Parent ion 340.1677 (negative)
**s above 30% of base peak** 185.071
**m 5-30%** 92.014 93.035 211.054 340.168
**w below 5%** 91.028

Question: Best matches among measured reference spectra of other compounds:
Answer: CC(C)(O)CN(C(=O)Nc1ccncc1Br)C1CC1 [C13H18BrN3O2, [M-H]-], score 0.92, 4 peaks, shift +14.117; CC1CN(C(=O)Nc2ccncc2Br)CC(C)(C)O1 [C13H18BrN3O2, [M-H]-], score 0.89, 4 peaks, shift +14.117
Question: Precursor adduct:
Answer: [M-H]-
Question: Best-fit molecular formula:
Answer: C19H23N3O3
Question: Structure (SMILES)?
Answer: CN(CC1(O)CCCC1)C(=O)Nc1cccc(Oc2ccccc2)n1
Question: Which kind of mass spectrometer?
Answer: Bruker timsTOF Pro 2
Question: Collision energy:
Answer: stepped 20/40/60 eV
Question: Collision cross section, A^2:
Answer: 185.0
